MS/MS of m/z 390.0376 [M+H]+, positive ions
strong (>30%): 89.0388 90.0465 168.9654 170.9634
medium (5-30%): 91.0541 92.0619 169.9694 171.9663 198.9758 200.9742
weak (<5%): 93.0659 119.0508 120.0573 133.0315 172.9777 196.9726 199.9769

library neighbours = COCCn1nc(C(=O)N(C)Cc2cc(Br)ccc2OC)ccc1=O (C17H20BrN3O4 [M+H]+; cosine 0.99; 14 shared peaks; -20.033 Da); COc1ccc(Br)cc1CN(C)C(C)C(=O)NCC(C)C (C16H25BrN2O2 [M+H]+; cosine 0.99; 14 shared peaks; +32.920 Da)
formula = C15H20BrNO4S
fragments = 198.9758 C8H8BrO+, 168.9654 C7H6Br+, 120.0573 C8H8O+, 92.0619 C7H8+, 91.0541 C7H7+, 90.0465 C7H6+, 89.0388 C7H5+
rdbe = 6
groups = amide, sulfone, methoxy, benzene ring, aryl bromide
smiles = C1(CC(=O)N(C)Cc2cc(Br)ccc2OC)CCS(=O)(=O)C1
instrument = Bruker timsTOF Pro 2
collision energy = 60 eV
ccs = 176.9
